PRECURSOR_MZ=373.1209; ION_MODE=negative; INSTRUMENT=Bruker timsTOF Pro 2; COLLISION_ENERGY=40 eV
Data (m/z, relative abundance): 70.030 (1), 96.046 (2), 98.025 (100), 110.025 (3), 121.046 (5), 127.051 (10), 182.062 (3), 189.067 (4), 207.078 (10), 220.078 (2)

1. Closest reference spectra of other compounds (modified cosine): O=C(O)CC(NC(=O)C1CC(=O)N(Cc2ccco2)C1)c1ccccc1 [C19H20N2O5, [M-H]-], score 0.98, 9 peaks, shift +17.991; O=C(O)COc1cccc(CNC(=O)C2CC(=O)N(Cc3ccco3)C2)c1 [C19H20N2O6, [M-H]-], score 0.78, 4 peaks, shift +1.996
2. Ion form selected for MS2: [M-H]-
3. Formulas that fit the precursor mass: C19H19FN2O5 (+1.0 ppm), C22H18N2O4 (+4.1 ppm), C11H24ClFN6O3S (-5.7 ppm), C14H25F3N2O2S2 (-7.4 ppm), C15H29F2O2PS2 (-8.8 ppm); 121 CHNOPSFCl formulas within 10 ppm
4. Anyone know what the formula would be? C19H19FN2O5
5. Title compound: 3-(4-fluorophenyl)-3-({1-[(furan-2-yl)methyl]-5-oxopyrrolidin-3-yl}formamido)propanoic acid
6. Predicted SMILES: O=C(O)CC(NC(=O)C1CC(=O)N(Cc2ccco2)C1)c1ccc(F)cc1
